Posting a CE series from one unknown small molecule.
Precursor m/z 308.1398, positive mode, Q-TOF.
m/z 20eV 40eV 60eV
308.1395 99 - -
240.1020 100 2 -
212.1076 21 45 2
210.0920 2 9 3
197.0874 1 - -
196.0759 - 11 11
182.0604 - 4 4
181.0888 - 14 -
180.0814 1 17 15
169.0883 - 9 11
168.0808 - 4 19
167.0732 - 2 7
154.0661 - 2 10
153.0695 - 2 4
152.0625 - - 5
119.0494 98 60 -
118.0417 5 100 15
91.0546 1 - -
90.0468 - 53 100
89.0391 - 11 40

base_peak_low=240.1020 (C15H14NO2+); base_peak_high=90.0468 (C7H6+)
Q: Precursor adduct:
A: [M+H]+
Q: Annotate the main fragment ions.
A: 240.1020 C15H14NO2+; 212.1076 C14H14NO+; 196.0759 C13H10NO+; 181.0888 C13H11N+; 180.0814 C13H10N+; 169.0883 C12H11N+; 168.0808 C12H10N+; 119.0494 C8H7O+
Q: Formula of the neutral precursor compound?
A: C18H17N3O2
Q: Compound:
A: 4-[(1H-imidazol-1-yl)methyl]-N-(3-methoxyphenyl)benzamide
Q: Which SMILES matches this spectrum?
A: COc1cccc(NC(=O)c2ccc(Cn3ccnc3)cc2)c1
